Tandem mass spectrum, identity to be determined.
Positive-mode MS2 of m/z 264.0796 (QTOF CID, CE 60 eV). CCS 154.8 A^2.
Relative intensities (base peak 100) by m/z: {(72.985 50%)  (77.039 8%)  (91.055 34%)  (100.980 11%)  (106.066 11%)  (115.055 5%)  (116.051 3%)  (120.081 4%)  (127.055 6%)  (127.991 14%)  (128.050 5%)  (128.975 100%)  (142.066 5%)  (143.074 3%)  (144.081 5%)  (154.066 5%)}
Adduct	[M+H]+
Formula	C14H14ClNO2
Smiles	CCN(C(=O)c1ccc(Cl)o1)c1ccccc1C
